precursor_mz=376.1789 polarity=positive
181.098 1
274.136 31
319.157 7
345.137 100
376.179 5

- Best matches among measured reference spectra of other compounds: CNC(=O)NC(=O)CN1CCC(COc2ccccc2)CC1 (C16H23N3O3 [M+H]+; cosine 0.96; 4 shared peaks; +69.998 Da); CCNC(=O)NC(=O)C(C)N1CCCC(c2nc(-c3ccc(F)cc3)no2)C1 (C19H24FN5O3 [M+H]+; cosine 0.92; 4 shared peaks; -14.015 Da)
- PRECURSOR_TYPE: [M+H]+
- What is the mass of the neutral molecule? 375.1707
- what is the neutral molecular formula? C18H22FN5O3
- Peak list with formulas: 345.137 C17H18FN4O3+; 319.157 C16H20FN4O2+; 274.136 C15H17FN3O+
- Name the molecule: 1-(2-{3-[3-(3-fluorophenyl)-1,2,4-oxadiazol-5-yl]piperidin-1-yl}propanoyl)-3-methylurea
- Suggested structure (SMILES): CNC(=O)NC(=O)C(C)N1CCCC(c2nc(-c3cccc(F)c3)no2)C1
- Instrument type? Bruker timsTOF Pro 2
- Collision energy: 20 eV
- CCS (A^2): 197.3
